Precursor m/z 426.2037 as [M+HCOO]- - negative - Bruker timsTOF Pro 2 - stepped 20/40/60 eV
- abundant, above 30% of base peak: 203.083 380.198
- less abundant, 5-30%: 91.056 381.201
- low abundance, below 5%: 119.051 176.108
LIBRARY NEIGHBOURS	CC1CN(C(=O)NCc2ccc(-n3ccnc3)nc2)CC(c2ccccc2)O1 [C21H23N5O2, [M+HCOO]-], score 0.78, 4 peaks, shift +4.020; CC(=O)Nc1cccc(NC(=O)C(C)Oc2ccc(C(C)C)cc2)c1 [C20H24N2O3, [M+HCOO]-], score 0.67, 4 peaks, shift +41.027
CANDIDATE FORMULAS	C14H29ClFN7O2 (-0.1 ppm), C22H27N3O3 (+0.7 ppm), C10H27F4N9S (+2.3 ppm), C21H32ClNO3 (-4.1 ppm), C16H29F2N3O5 (-5.3 ppm); 51 CHNOPSFCl formulas within 10 ppm
FORMULA	C22H27N3O3
NEUTRAL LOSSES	CH2O2 (formic acid from the adduct) to 380.198
GROUPS	urea, benzene ring, pyridine, morpholine
SMILES	O=C(NCc1ccnc(OCC2CC2)c1)N1CCOC(Cc2ccccc2)C1
NAME	2-benzyl-N-{[2-(cyclopropylmethoxy)pyridin-4-yl]methyl}morpholine-4-carboxamide
